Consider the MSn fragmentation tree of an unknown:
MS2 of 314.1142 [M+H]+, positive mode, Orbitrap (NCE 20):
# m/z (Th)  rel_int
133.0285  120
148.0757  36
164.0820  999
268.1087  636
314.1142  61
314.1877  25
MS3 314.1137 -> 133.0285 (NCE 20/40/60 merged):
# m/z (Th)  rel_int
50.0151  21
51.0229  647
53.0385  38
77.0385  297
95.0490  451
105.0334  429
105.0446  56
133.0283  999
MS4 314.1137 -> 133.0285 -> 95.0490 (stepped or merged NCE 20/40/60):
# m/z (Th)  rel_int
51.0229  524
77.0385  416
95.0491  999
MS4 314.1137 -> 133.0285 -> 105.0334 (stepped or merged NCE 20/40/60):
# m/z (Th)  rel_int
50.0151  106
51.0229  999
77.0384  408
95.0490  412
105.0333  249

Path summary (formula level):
C16H16N3O4+ -(C8H11N3O2)-> C8H5O2+ -(CO)-> C7H5O+
1. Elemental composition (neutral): C16H15N3O4
2. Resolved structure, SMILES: Cc1cc(C(=O)N2CCOc3ccccc3C2C(=O)O)ncn1
3. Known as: 4-(6-methylpyrimidine-4-carbonyl)-2,3,4,5-tetrahydro-1,4-benzoxazepine-5-carboxylic acid
